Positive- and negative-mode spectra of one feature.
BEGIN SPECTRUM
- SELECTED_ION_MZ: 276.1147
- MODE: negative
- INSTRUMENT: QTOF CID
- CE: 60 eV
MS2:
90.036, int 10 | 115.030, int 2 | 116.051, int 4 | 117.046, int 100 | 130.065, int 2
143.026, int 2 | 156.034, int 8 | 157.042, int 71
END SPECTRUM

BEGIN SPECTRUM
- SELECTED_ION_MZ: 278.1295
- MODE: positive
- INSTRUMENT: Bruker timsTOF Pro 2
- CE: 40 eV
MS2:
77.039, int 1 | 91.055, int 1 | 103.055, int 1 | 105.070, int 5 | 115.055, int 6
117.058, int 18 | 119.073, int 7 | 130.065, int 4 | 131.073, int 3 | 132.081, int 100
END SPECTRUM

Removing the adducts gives 277.1220 from 276.1147 as [M-H]-; 277.1222 from 278.1295 as [M+H]+.
- Anyone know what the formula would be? C17H15N3O
- Annotated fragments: from the [M+H]+ precursor, 132.081 C9H10N+; 119.073 C8H9N+; 117.058 C8H7N+; 115.055 C9H7+; 105.070 C8H9+
- Write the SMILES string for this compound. C(=O)(CN1CCc2ccccc21)Nc1cccc(C#N)c1
